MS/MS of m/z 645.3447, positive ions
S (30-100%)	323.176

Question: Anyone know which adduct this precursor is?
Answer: [2M+H]+
Question: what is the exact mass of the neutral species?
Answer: 322.1681
Question: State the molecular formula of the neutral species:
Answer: C20H22N2O2
Question: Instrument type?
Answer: Bruker timsTOF Pro 2
Question: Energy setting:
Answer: 20 eV
Question: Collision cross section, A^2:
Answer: 243.8
